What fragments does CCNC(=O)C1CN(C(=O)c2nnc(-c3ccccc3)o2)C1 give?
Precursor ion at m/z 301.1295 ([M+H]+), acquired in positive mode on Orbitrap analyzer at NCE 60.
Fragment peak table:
44.013|100 = CH2NO+
46.065|7 = C2H8N+
54.034|20 = C3H4N+
55.018|21 = C3H3O+
56.013|14 = C2H2NO+
58.065|77 = C3H8N+
72.044|28 = C3H6NO+
77.039|5 = C6H5+
82.065|5 = C5H8N+
95.049|26 = C6H7O+
100.076|9 = C5H10NO+
104.050|5
105.034|12
145.040|11 = C8H5N2O+
147.056|5 = C8H7N2O+
